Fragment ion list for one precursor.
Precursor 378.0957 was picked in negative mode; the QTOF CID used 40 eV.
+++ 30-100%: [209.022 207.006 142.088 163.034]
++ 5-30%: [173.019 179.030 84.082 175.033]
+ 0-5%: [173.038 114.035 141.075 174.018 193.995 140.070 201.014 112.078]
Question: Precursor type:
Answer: [M-H]-
Question: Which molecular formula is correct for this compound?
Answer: C17H21N3O3S2
Question: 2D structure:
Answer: Cc1sc2ncnc(SCC(=O)OCC(=O)NC3CCCC3)c2c1C
